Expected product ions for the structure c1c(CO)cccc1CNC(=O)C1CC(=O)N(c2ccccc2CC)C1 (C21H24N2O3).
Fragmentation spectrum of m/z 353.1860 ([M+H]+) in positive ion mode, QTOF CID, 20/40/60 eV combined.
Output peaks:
dominant (> 30 %):
335.176 [C21H23N2O2+]	236.144	134.097 [C9H12N+]	119.073 [C8H9N+]
intermediate (5–30 %):
207.108	132.081 [C9H10N+]	130.066 [C9H8N+]	121.065 [C8H9O+]	118.065 [C8H8N+]	117.058 [C8H7N+]	105.070 [C8H9+]	91.054 [C7H7+]
Ion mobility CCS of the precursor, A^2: 180.0
